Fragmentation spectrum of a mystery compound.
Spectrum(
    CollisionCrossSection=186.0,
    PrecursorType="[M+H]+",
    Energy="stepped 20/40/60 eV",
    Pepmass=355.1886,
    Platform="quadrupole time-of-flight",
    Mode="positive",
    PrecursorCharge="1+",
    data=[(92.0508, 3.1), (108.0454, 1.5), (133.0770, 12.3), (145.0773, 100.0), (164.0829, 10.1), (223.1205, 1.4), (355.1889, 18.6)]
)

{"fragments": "164.0829 C8H10N3O+; 145.0773 C9H9N2+; 133.0770 C8H9N2+; 92.0508 C6H6N+", "formula": "C18H22N6O2", "smiles": "CC(=O)NC1(c2nc(C)no2)CCN(Cc2cnc3ccc(C)cn23)C1"}
